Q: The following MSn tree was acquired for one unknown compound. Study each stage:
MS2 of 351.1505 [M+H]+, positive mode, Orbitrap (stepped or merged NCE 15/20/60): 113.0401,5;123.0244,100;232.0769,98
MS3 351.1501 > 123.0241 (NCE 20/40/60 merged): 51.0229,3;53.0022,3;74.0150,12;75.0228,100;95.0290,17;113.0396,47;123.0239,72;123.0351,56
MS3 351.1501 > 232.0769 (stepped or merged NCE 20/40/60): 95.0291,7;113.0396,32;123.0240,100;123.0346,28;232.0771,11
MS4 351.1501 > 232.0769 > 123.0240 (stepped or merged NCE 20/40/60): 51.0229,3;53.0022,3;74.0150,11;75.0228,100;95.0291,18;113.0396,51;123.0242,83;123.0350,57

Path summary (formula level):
C21H20FN2O2+ -(C14H16N2O)-> C7H4FO+
C21H20FN2O2+ -(C8H9N)-> C13H11FNO2+ -(C6H7NO)-> C7H4FO+
From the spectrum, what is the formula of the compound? C21H19FN2O2
Structure, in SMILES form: O=C(NCC(c1ccco1)N1CCc2ccccc21)c1cccc(F)c1
